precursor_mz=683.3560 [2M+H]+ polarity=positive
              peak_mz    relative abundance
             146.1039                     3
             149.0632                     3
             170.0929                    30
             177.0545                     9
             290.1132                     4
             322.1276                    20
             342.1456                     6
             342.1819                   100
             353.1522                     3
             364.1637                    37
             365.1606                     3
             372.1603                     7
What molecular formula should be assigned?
C19H23N3O3
Assign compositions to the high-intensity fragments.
342.1819 C19H24N3O3+; 170.0929 C7H12N3O2+
Predicted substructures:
amide, alcohol, benzene ring, pyrrolidine
Propose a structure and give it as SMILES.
Cc1noc(C2CC(O)CN2C(=O)Cc2ccc3c(c2)CCCC3)n1
Instrument:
Bruker timsTOF Pro 2
CE:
40 eV
CCS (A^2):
254.2
